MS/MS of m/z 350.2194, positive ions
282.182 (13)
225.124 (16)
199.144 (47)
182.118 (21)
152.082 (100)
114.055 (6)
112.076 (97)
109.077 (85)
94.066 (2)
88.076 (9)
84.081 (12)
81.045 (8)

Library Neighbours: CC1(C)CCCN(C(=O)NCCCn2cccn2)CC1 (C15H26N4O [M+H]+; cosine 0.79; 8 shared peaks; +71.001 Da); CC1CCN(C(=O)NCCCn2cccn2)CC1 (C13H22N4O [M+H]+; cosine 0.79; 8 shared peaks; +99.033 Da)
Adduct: [M+H]+
Formula: C17H27N5O3
Fragments: 282.182 C14H24N3O3+, 225.124 C11H17N2O3+, 199.144 C10H19N2O2+, 182.118 C10H16NO2+, 152.082 C7H10N3O+, 112.076 C6H10NO+, 109.077 C6H9N2+, 84.081 C5H10N+
Diagnostic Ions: 84.081 = tetrahydropyridinium (piperidine type)
Smiles: O=C(NCCCn1cccn1)N1CCC(C(=O)N2CCOCC2)CC1
Name: 4-(morpholine-4-carbonyl)-N-[3-(1H-pyrazol-1-yl)propyl]piperidine-1-carboxamide
Instrument: Bruker timsTOF Pro 2
Collision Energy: 40 eV
Ccs: 183.8
